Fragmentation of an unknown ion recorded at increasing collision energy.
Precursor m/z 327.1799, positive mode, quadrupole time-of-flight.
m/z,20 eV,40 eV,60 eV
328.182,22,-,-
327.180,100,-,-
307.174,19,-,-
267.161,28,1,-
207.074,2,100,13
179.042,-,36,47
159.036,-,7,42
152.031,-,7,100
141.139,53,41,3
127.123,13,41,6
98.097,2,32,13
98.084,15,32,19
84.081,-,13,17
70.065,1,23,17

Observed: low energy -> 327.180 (C16H22F3N4+) base peak; high energy -> 152.031 (C8H4F2N+) base peak.
adduct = [M+H]+
fragments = 307.174 C16H21F2N4+, 267.161 C16H19N4+, 207.074 C11H9F2N2+, 179.042 C9H5F2N2+, 159.036 C9H4FN2+, 152.031 C8H4F2N+, 141.139 C8H17N2+, 127.123 C7H15N2+
formula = C16H21F3N4
smiles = CC(CNc1ccc(C(F)(F)F)c(C#N)c1)N1CCN(C)CC1
